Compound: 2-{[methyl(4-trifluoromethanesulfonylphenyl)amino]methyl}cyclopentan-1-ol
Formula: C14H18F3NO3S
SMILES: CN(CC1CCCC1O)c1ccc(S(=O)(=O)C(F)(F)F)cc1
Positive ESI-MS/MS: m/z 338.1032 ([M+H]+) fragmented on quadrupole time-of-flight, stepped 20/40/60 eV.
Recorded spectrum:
81.0701(16.3) (C6H9+), 119.0733(84.6) (C8H9N+), 144.0810(12.8) (C10H10N+), 187.1361(30.0), 207.0368(14.9), 252.0307(100.0) (C9H9F3NO2S+), 320.0933(27.3) (C14H17F3NO2S+), 338.1041(44.8) (C14H19F3NO3S+)
